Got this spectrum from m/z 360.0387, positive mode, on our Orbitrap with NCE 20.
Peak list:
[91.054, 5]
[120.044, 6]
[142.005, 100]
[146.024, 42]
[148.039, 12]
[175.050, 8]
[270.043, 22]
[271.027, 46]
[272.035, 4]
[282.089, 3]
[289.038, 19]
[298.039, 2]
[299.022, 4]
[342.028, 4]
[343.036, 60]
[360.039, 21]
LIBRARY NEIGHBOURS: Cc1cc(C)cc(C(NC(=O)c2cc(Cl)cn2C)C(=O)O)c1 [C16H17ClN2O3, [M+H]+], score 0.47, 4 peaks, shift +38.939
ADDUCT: [M+H]+
NEUTRAL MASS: 359.0309
CANDIDATE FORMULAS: C16H16Cl2FNOS (+0.2 ppm), C16H10ClN3O5 (+1.5 ppm), C8H16F3NO7S2 (-1.7 ppm), C14H15ClNO6P (-3.1 ppm), C10H12ClF2N3O7 (-4.9 ppm); 68 CHNOPSFCl formulas within 5 ppm
FORMULA: C16H10ClN3O5
FRAGMENTS: 343.036 C16H10ClN3O4+; 271.027 C14H8ClN2O2+; 142.005 C6H5ClNO+
